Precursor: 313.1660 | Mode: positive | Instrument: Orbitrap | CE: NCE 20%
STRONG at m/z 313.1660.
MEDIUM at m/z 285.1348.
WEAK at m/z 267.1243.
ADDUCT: [M+H]+
NEUTRAL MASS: 312.1586
FORMULA: C17H20N4O2
FRAGMENTS: 285.1348 C15H17N4O2+
SMILES: CCOc1cc(CNC(=O)c2ncnc3c2CCCC3)ccn1
NAME: N-[(2-Ethoxypyridin-4-yl)methyl]-5,6,7,8-tetrahydroquinazoline-4-carboxamide
